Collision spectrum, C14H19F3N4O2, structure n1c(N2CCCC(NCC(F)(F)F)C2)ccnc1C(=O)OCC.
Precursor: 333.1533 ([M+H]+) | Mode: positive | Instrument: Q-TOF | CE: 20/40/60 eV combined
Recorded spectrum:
Large (above 30% of base peak): 176.044,259.117,333.154 | Medium (5-30%): 84.081,162.103,166.084,234.124,261.132
